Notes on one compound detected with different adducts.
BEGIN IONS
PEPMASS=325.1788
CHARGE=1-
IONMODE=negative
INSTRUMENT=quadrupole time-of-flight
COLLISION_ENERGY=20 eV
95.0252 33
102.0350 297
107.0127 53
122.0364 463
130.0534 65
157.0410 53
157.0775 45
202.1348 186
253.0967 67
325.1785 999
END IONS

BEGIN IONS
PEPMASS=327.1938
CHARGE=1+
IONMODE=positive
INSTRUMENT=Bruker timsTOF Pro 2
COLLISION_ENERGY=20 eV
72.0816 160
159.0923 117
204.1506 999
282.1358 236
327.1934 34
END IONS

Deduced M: 326.1861 from 325.1788 as [M-H]-, 326.1865 from 327.1938 as [M+H]+.
- What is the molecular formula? C17H22N6O
- Propose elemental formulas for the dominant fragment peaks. from the [M+H]+ precursor, 282.1358 C15H16N5O+, 204.1506 C12H18N3+, 159.0923 C10H11N2+, 72.0816 C4H10N+
- Report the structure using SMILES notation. CN(C)CCN(Cc1ccc(C#N)cc1)C(=O)Nc1cnn(C)c1
